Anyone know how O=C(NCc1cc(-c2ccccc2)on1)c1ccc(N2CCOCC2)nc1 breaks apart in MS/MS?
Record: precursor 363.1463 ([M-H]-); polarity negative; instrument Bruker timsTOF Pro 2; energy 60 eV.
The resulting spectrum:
mz_array: [65.9990,77.0404,102.0357,126.0350,144.0451]
intensity_array: [23,6,100,13,71]
label: ["C3NO-","C6H5-","C7H4N-","C9H4N-","C9H6NO-"]
